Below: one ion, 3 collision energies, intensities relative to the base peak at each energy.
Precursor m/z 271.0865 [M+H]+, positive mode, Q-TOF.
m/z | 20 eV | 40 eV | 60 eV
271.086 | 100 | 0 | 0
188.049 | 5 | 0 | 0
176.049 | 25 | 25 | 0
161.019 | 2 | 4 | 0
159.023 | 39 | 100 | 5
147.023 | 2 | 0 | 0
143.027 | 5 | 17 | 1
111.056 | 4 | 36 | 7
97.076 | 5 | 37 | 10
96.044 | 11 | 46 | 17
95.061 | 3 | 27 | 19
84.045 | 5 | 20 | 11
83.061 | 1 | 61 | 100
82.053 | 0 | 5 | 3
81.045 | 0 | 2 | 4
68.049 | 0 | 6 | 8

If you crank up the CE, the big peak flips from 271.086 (C10H15N4O3S+) to 83.061 (C4H7N2+).
FRAGMENTS	176.049 C5H10N3O2S+; 159.023 C5H7N2O2S+; 143.027 C5H7N2OS+; 111.056 C5H7N2O+; 97.076 C5H9N2+; 96.044 C5H6NO+; 95.061 C5H7N2+; 84.045 C4H6NO+
FORMULA	C10H14N4O3S
SMILES	Cc1nn(C)cc1S(=O)(=O)NCc1ocnc1C
